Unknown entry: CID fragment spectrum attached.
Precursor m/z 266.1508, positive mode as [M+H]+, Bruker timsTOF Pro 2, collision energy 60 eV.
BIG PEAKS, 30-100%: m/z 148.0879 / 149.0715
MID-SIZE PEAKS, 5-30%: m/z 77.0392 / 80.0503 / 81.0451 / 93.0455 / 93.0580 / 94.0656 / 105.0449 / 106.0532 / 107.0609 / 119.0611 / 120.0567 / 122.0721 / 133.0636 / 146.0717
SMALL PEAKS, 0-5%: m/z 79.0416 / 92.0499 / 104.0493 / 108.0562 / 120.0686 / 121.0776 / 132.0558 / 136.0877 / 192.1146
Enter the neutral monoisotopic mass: 265.1426
Best-matching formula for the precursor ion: C13H20N3O3+
Base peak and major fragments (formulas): 149.0715 C8H9N2O+, 148.0879 C8H10N3+, 122.0721 C6H8N3+, 120.0567 C6H6N3+, 119.0611 C7H7N2+, 106.0532 C6H6N2+, 105.0449 C6H5N2+, 81.0451 C4H5N2+
Give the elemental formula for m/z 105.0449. C6H5N2+
Assign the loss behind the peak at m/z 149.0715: C5H11NO2
Predicted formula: C13H19N3O3
What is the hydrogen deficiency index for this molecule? 6
What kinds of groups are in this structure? amide; pyrazole
State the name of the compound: rac-(5R,7S)-1,5,7-trimethyl-N-(oxetan-3-yl)-1H,4H,5H,7H-pyrano[3,4-c]pyrazole-3-carboxamide
Give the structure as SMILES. CC1Cc2c(C(=O)NC3COC3)nn(C)c2C(C)O1
